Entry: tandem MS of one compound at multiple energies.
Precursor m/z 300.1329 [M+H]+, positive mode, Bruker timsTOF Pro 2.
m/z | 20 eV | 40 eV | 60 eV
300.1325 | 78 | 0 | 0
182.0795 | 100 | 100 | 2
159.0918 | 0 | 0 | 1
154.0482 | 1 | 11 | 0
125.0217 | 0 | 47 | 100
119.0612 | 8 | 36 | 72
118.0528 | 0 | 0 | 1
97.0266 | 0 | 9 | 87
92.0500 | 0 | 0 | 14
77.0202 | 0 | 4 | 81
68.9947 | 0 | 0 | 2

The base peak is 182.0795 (C7H11F3NO+) when the collision energy is low and 125.0217 (C4H4F3O+) when it is high.
Q: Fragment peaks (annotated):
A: 182.0795 C7H11F3NO+; 154.0482 C5H7F3NO+; 125.0217 C4H4F3O+; 97.0266 C3H4F3+; 92.0500 C6H6N+; 77.0202 C3H3F2+
Q: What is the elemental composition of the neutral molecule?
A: C14H16F3N3O
Q: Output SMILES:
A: O=C(CCC(F)(F)F)NCCCn1cnc2ccccc21
